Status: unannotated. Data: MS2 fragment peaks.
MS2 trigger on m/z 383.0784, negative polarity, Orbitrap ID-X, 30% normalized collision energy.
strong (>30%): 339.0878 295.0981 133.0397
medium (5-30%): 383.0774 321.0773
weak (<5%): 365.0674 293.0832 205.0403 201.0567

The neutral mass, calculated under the [M-H]- assumption, is 383.0784 + 1.0073 = 384.0857 Da.
5 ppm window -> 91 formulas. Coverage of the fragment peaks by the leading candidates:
C14H17F4N2O4P -1.4 ppm, 96%
C10H17FN6O7S -1.7 ppm, 97%
C18H21FO4S2 -2.2 ppm, 75%
C18H13FN4O5 -3.4 ppm, 100%
The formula C18H13FN4O5 best accounts for the observed fragments, at -3.4 ppm and RDBE 14.
Identify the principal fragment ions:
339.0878 C17H12FN4O3-, loss of carbon dioxide (CO2)
321.0773 C17H10FN4O2-, loss of CH2O3
295.0981 C16H12FN4O-, loss of C2O4
Putative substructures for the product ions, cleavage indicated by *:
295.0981 *c1ccc(Nc2nc(Nc3ccc(O)c(*)c3)ncc2F)cc1
Solution: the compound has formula C18H13FN4O5 and SMILES O=C(O)c1ccc(Nc2nc(Nc3ccc(O)c(C(=O)O)c3)ncc2F)cc1.
